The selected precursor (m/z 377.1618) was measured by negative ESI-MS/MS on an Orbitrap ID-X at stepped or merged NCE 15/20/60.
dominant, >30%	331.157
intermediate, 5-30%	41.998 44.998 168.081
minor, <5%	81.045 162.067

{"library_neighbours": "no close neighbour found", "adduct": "[M+HCOO]-", "candidate_formulas": "C20H20N4O (-0.3 ppm), C9H25FN6O4S (-1.8 ppm), C15H20F4N4 (+3.6 ppm), C17H26F2O2S (+4.3 ppm); 23 CHNOPSFCl formulas within 5 ppm", "formula": "C20H20N4O", "precursor_ion": "C21H21N4O3-", "diagnostic_ions": "41.998 = cyanate", "smiles": "O=C(NC1CCc2nc[nH]c2C1)c1cc(C2CC2)nc2ccccc12"}
